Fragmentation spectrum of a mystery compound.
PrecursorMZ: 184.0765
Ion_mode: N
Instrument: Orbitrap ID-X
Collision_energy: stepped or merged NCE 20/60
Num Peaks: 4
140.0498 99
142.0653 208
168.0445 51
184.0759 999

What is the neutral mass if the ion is [M-H]-? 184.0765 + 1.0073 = 185.0838 Da.
Of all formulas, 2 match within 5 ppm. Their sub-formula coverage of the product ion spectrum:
C12H11NO -1.6 ppm, 100%
C4H13ClFN5 -3.1 ppm, 14%
Assigning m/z 142.0653 as C10H8N- works for C12H11NO; the same peak has no subformula in C4H13ClFN5.
Preferred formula C12H11NO -- -1.6 ppm, RDBE 8, strongest fragment support.
My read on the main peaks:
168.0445 C11H6NO-, loss of CH4
142.0653 C10H8N-, loss of C2H2O
140.0498 C10H6N-, loss of C2H4O
Final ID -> CC(=O)C=Cc1c[nH]c2ccccc12 | C12H11NO
